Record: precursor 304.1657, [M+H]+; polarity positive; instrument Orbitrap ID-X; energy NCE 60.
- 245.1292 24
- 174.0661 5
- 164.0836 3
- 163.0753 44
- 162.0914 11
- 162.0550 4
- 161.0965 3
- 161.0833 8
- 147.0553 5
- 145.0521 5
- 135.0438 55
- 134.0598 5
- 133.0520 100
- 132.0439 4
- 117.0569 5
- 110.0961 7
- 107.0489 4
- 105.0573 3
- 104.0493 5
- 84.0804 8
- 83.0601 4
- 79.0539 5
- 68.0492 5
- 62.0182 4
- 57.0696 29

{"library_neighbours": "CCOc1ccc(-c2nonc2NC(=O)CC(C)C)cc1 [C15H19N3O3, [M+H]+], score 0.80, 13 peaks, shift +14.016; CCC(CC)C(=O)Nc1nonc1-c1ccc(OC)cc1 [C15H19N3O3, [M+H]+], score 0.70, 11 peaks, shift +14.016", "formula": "C16H21N3O3", "precursor_ion": "C16H22N3O3+", "fragments": "174.0661 C9H8N3O+; 147.0553 C8H7N2O+; 84.0804 C5H10N+; 79.0539 C6H7+; 57.0696 C4H9+", "smiles": "CCCCC(=O)Nc1nonc1-c1ccc(OCC)c(C)c1"}
